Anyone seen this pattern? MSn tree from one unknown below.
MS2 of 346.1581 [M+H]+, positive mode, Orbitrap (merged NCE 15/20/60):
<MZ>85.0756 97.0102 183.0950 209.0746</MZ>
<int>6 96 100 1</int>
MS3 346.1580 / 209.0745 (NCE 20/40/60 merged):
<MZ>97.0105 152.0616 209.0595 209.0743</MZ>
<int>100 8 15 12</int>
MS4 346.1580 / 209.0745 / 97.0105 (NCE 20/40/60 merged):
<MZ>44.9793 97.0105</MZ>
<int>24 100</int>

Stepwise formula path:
C18H24N3O2S+, minus C8H11NO gives C10H13N2OS+, minus C5H8N2O gives C5H5S+
- Molecular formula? C18H23N3O2S
- Give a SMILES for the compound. CCOc1ccc(NC(=O)N2CCN(Cc3ccsc3)CC2)cc1
